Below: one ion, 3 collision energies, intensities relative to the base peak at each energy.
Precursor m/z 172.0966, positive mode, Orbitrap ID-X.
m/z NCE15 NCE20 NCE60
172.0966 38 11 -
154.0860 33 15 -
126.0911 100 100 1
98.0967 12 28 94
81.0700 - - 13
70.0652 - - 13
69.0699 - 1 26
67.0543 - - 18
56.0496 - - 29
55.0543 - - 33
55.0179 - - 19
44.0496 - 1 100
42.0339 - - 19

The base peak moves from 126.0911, C7H12NO+, at the lowest energy to 44.0496, C2H6N+, at the highest.
ADDUCT	[M+H]+
FRAGMENTS	154.0860 C8H12NO2+; 126.0911 C7H12NO+; 98.0967 C6H12N+; 81.0700 C6H9+; 70.0652 C4H8N+; 69.0699 C5H9+; 67.0543 C5H7+; 56.0496 C3H6N+
FORMULA	C8H13NO3
SMILES	O=C(O)CN1CCCCCC1=O
